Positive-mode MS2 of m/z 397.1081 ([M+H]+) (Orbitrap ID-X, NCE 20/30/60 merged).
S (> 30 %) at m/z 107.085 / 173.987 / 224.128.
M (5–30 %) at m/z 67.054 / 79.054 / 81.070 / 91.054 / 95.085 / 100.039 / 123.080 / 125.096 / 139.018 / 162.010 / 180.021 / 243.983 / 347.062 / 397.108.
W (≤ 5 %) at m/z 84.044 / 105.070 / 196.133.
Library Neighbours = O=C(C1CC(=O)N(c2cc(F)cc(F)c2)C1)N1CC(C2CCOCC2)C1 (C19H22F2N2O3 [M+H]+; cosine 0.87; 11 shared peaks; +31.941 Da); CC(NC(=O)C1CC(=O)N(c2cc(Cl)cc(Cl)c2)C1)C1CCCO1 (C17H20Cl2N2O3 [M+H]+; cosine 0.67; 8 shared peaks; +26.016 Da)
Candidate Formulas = C19H22Cl2N2O3 (+0.2 ppm), C13H25ClF3N2O2PS (-1.7 ppm), C16H23Cl2FN2O4 (-2.7 ppm), C17H17F5O5 (+3.1 ppm), C14H24N2O7S2 (-4.2 ppm); 95 CHNOPSFCl formulas within 5 ppm
Formula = C19H22Cl2N2O3
Precursor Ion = C19H23Cl2N2O3+
Fragments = 224.128 C12H18NO3+, 180.021 C9H7ClNO+, 173.987 C7H6Cl2N+, 107.085 C8H11+, 79.054 C6H7+
Smiles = O=C(C1CC(=O)N(c2cc(Cl)cc(Cl)c2)C1)N1CC(C2CCOCC2)C1
Name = 1-(3,5-dichlorophenyl)-4-[3-(oxan-4-yl)azetidine-1-carbonyl]pyrrolidin-2-one
